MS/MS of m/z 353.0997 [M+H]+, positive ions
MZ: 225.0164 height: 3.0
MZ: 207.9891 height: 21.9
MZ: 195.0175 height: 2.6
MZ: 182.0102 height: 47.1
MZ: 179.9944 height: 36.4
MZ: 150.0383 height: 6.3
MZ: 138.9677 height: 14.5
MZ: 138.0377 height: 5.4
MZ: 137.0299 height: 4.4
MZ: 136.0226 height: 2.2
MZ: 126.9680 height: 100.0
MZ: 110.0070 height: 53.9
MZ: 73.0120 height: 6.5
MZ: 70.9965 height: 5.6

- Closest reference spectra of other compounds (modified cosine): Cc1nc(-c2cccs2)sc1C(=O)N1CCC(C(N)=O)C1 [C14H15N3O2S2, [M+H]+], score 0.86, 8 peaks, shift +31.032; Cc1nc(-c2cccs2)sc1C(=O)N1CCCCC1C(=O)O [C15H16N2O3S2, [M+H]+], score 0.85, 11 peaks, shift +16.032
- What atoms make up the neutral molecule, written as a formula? C16H20N2O3S2
- Candidate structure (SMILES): Cc1nc(-c2cccs2)sc1C(=O)NCC(O)C1CCOCC1
- Instrument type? Bruker timsTOF Pro 2
- Energy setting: 60 eV
- Collision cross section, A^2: 190.6
